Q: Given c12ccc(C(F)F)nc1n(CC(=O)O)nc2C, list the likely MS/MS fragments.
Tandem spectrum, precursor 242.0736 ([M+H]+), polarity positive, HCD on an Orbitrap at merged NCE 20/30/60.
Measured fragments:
196.068:100 242.073:16 122.040:8 149.051:8 129.044:7 168.049:6 164.074:6 160.056:5 117.057:4 142.046:4 92.049:4
